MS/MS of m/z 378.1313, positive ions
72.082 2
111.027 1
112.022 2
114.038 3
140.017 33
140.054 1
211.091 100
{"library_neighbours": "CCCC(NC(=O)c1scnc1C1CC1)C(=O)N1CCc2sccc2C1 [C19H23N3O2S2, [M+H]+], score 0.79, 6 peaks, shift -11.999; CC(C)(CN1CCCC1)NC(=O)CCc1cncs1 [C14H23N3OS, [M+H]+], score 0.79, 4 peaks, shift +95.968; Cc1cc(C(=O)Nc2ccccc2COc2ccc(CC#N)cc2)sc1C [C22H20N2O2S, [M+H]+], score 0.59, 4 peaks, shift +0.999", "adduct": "[M+H]+", "neutral_mass": "377.1232", "formula": "C18H23N3O2S2", "groups": "amide; thiophene; thiazole", "smiles": "CCCC(NC(=O)c1sc(C)nc1C)C(=O)N1CCc2sccc2C1", "instrument": "Bruker timsTOF Pro 2", "collision_energy": "40 eV", "ccs": "199.2"}
